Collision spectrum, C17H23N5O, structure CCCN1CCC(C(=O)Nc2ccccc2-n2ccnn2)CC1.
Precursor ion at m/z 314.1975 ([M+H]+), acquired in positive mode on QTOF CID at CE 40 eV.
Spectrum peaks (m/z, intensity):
TALL (over 30%): 84.0808, 94.0653, 126.1278, 136.1124, 154.1233
MEDIUM (5 to 30%): 98.0969, 124.1119, 133.0768
Collision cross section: 173.3
